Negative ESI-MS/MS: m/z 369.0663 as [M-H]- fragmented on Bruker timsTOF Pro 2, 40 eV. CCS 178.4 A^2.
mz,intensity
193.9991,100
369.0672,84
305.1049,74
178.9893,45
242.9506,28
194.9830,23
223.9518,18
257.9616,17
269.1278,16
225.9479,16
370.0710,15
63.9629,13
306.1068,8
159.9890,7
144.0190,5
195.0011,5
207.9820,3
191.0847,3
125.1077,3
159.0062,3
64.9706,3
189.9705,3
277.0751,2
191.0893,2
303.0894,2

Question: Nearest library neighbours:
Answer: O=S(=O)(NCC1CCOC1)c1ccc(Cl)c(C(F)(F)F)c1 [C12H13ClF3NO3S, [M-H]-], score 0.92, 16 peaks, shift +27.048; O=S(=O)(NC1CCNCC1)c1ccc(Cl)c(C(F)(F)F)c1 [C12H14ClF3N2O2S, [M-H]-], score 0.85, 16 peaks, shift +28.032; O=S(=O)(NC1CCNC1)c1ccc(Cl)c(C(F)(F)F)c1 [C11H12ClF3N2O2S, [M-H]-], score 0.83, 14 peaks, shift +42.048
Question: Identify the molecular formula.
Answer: C14H18ClF3N2O2S
Question: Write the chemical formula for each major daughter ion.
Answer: 257.9616 C7H4ClF3NO2S-; 242.9506 C7H3ClF3O2S-; 223.9518 C7H3ClF2O2S-
Question: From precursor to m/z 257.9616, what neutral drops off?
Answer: C7H13N
Question: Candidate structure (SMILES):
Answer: CCN1CCCC(NS(=O)(=O)c2ccc(Cl)c(C(F)(F)F)c2)C1
